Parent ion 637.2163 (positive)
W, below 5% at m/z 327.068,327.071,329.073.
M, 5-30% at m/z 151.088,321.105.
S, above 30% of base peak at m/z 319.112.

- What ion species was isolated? [2M+H]+
- What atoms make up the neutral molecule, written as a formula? C16H18N2O3S
- Candidate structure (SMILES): CNC(=O)c1cccc(NC(=O)C(C)Sc2ccoc2C)c1
- Instrument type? Bruker timsTOF Pro 2
- CE: 20 eV
- Collision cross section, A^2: 242.2
